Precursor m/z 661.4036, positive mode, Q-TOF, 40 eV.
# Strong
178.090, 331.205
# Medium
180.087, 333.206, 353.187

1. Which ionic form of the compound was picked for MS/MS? [2M+H]+
2. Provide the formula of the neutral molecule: C16H30N2O3S
3. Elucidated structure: CC1CCC(NC(=O)NC2CCC(S(C)(=O)=O)CC2)CC1C
